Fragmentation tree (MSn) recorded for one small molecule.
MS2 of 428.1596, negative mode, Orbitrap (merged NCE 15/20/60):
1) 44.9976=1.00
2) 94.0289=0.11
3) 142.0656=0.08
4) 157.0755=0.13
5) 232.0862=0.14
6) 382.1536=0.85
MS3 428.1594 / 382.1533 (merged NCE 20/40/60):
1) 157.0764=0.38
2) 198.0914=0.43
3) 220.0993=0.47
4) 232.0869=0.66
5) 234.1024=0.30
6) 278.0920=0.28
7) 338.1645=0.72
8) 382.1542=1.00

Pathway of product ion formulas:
C25H22N3O4-, minus CH2O2 gives C24H20N3O2-
Which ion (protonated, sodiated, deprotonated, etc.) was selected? [M+HCOO]-. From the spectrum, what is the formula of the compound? C24H21N3O2. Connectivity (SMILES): Cc1cc(NC(=O)c2cccn(Cc3ccccc3C)c2=O)c2ccccc2n1.
